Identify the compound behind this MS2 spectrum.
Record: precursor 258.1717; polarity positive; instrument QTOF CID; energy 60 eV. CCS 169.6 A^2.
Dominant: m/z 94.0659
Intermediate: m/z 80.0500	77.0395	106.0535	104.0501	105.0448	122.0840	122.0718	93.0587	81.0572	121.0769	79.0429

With [M+H]+ as the ion type, we get M = 258.1717 - 1.0073 = 257.1644.
Exam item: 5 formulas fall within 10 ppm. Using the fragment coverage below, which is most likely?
C14H19N5 +1.5 ppm, 100%
C11H20FN5O -3.0 ppm, 88%
C13H24ClN3 -5.6 ppm, 63%
C13H23NO4 +6.7 ppm, 58%
C8H21F2N5O2 -7.4 ppm, 13%
The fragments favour C14H19N5 (+1.5 ppm; RDBE 8).
Working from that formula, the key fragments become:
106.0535 C6H6N2+, loss of C8H14N3
105.0448 C6H5N2+, loss of C8H15N3
104.0501 C7H6N+, loss of C7H14N4
94.0659 C6H8N+, loss of C8H12N4
77.0395 C6H5+, loss of C8H15N5
Product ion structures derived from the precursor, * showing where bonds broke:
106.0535 *c1cc(C)nc(N)c1
105.0448 *c1cc(C)nc(N)c1
104.0501 *Cc1cc(*)nc(C)c1
94.0659 *c1cc(*)nc(C)c1
Conclusion: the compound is c1(C(C)C)nccc(NCc2cc(C)nc(N)c2)n1, formula C14H19N5.
